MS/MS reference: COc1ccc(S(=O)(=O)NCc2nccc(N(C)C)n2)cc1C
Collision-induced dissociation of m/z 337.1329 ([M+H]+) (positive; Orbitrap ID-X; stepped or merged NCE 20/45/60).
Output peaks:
- dominant [above 30% of base peak]: 91.0540 [C7H7+], 337.1326 [C15H21N4O3S+]
- intermediate [5-30%]: 95.0489, 109.0646 [C7H9O+], 124.0868 [C6H10N3+], 137.0598, 137.0822 [C6H9N4+], 139.0754, 149.0710, 151.0979 [C7H11N4+], 152.1057 [C7H12N4+], 185.0270 [C8H9O3S+], 215.0599 [C7H11N4O2S+]
- minor [below 5%]: 123.0790 [C6H9N3+], 136.0870 [C7H10N3+], 271.1557
